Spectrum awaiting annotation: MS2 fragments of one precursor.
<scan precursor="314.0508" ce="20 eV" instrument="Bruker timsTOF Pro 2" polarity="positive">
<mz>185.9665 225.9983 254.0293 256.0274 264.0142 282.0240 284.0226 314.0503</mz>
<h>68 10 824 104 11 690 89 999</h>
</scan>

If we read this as [M+H]+, the neutral should be 314.0508 - 1.0073 = 313.0435 Da.
Elemental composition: C12H16BrN3O2, +3.0 ppm, RDBE 6.
How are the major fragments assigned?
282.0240 C11H13BrN3O+, loss of methanol (CH4O)
254.0293 C10H13BrN3+, loss of C2H4O2
185.9665 C5H5BrN3+, loss of C7H12O2
Structural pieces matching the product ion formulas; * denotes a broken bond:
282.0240 *C(=O)C1CCN(c2ncc(Br)cn2)CC1C
254.0293 *C1CCN(c2ncc(Br)cn2)CC1C
The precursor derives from methyl 1-(5-bromopyrimidin-2-yl)-3-methylpiperidine-4-carboxylate (C12H16BrN3O2), SMILES COC(=O)C1CCN(c2ncc(Br)cn2)CC1C.
Closely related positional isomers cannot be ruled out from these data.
